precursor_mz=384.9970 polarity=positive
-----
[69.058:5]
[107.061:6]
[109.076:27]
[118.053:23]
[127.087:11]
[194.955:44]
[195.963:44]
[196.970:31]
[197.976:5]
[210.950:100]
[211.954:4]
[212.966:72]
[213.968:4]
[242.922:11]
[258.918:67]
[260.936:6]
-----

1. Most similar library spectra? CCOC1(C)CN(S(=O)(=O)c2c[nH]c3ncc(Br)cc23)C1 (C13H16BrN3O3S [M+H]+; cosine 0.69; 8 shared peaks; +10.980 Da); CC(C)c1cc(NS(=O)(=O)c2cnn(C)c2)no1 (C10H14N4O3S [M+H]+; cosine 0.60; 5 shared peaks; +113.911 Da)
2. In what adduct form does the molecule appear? [M+H]+
3. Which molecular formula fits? C13H13BrN4O3S
4. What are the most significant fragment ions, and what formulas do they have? 258.918 C7H4BrN2O2S+, 196.970 C7H6BrN2+, 195.963 C7H5BrN2+, 194.955 C7H4BrN2+, 109.076 C6H9N2+
5. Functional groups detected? alcohol, nitrile, sulfonamide, pyridine, pyrrolidine, aryl bromide
6. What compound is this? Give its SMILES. N#CCC1(O)CCN(S(=O)(=O)c2c[nH]c3ncc(Br)cc23)C1
7. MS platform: Bruker timsTOF Pro 2
8. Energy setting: 40 eV
9. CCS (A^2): 175.8
